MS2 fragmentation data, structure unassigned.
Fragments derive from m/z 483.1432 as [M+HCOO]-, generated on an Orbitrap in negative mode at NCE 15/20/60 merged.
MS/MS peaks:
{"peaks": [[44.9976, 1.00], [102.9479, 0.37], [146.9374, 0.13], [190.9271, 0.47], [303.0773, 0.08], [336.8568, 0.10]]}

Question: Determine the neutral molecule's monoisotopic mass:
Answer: 438.1445
Question: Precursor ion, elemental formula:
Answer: C23H28ClO9-
Question: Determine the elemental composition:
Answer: C22H27ClO7
Question: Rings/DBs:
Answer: 9
Question: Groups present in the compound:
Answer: alcohol; methoxy; benzene ring; aryl chloride
Question: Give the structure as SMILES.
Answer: CCOc1ccc(Cc2cc(C3(OC)OC(CO)C(O)C(O)C3O)ccc2Cl)cc1
